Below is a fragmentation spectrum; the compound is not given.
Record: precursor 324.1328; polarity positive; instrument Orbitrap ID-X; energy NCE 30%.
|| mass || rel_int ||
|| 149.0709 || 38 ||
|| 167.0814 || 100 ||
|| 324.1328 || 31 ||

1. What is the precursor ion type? [M+H]+
2. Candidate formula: C16H16F3N3O
3. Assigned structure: O=C(NCc1ccccc1C(F)(F)F)c1cn2c(n1)CCCC2
4. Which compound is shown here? N-{[2-(TRIFLUOROMETHYL)PHENYL]METHYL}-5H,6H,7H,8H-IMIDAZO[1,2-A]PYRIDINE-2-CARBOXAMIDE
